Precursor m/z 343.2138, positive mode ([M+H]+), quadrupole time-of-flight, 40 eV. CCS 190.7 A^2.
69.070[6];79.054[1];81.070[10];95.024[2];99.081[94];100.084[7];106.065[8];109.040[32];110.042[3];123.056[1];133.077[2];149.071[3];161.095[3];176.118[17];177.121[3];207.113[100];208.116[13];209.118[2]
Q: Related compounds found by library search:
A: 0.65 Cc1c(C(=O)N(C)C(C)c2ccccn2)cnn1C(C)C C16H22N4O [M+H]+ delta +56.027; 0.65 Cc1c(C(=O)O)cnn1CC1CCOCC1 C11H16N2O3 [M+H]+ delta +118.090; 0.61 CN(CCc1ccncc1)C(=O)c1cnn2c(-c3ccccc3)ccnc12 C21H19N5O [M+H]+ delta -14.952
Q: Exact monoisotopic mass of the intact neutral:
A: 342.2056
Q: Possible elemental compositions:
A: C16H27FN4O3 (-0.6 ppm), C19H26N4O2 (+2.8 ppm), C11H30N6O4S (+4.7 ppm); 33 CHNOPSFCl formulas within 10 ppm
Q: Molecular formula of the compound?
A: C19H26N4O2
Q: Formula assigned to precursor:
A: C19H27N4O2+
Q: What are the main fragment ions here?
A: 207.113 C11H15N2O2+; 176.118 C10H14N3+; 109.040 C5H5N2O+; 99.081 C6H11O+; 81.070 C6H9+
Q: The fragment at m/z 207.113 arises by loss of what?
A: C8H12N2
Q: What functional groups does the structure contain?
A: amide; pyridine; pyrazole
Q: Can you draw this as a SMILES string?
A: Cc1c(C(=O)N(C)C(C)c2ccccn2)cnn1CC1CCOCC1
